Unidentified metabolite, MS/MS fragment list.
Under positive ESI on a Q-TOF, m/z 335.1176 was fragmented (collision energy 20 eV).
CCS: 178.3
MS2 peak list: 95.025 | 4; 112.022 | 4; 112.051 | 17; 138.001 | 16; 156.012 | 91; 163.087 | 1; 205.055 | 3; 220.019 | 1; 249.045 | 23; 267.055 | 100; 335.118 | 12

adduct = [M+H]+
neutral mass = 334.1100
fragments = 267.055 C10H11N4O3S+; 249.045 C10H9N4O2S+; 205.055 C9H9N4S+; 156.012 C6H6NO2S+; 138.001 C6H4NOS+; 112.051 C4H6N3O+; 112.022 C5H6NS+; 95.025 C4H3N2O+
formula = C15H18N4O3S
groups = carboxylic acid, amide, pyrazole, thiazole
smiles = O=C(O)c1csc(CCNC(=O)c2ccnn2C2CCCC2)n1
